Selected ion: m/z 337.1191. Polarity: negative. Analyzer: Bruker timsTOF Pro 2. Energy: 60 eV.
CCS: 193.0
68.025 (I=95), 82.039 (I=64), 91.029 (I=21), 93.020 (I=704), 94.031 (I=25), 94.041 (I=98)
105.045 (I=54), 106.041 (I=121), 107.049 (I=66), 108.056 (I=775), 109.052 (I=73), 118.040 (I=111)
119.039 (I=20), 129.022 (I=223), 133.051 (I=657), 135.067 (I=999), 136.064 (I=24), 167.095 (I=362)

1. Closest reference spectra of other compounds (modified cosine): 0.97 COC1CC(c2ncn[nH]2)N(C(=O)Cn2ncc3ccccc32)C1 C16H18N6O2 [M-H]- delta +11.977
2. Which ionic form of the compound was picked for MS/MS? [M-H]-
3. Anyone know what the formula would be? C14H19ClN6O2
4. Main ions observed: 167.095 C7H11N4O-, 135.067 C6H7N4-, 133.051 C6H5N4-, 129.022 C5H6ClN2-, 118.040 C6H4N3-, 108.056 C5H6N3-, 106.041 C5H4N3-, 93.020 C3HN4-
5. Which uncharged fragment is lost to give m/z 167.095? C7H7ClN2O
6. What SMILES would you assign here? COC1CC(c2ncn[nH]2)N(C(=O)Cn2nc(C)c(Cl)c2C)C1
